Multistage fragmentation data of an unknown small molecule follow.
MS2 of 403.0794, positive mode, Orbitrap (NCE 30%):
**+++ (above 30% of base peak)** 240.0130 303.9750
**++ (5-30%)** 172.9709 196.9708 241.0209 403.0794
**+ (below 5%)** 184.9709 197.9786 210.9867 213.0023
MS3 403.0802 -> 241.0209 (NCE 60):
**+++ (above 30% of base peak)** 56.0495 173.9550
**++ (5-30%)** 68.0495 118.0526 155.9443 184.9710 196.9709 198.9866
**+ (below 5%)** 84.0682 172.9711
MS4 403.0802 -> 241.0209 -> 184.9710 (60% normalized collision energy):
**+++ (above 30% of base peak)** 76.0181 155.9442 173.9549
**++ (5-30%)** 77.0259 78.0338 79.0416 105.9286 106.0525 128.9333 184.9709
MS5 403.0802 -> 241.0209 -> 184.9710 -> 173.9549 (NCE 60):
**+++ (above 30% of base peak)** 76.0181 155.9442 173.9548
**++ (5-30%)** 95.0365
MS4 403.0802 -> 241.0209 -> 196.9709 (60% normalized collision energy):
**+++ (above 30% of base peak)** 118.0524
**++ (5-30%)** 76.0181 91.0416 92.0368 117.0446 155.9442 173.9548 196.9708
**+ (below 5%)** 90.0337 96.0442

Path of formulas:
C15H24BrN4O2S+ -(C6H12NO2S)-> C9H12BrN3+ -(C3H6N)-> C6H6BrN2+
C15H24BrN4O2S+ -(C6H12NO2S)-> C9H12BrN3+ -(C2H6N)-> C7H6BrN2+
- What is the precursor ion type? [M+H]+
- Based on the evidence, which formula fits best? C15H23BrN4O2S
- Annotation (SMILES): CC1CCN(S(=O)(=O)N2CCN(c3ccc(Br)cn3)CC2)CC1
